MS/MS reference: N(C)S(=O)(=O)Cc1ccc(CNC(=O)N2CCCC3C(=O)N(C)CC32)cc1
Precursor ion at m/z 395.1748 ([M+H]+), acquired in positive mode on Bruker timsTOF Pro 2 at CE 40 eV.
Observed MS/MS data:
198.0586 14
181.0978 83
167.0161 6
155.1184 100
153.1029 72
152.0946 4
146.0609 4
138.0918 15
137.0717 3
126.0919 8
124.0760 33
120.0815 5
119.0496 5
113.0714 3
111.0556 5
105.0700 5
104.0625 18
99.0557 5
96.0811 13
84.0813 3
Collision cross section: 179.0
